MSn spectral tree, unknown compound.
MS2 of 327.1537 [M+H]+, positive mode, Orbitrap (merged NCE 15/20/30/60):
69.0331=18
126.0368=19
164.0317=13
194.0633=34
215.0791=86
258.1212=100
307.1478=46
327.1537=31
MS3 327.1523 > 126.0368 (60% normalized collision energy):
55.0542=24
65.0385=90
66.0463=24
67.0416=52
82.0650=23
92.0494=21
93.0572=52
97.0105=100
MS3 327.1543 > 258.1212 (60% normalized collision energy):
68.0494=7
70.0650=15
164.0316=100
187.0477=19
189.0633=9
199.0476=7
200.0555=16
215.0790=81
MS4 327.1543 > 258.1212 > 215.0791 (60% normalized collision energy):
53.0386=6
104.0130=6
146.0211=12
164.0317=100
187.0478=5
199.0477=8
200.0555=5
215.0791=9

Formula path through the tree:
C14H18F3N6+ -(C2H3N3)-> C12H15F3N3+ -(C2H5N)-> C10H10F3N2+
Based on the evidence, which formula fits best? C14H17F3N6. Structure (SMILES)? FC(F)(F)c1ccc(N2CCN(CCn3ccnn3)CC2)nc1.
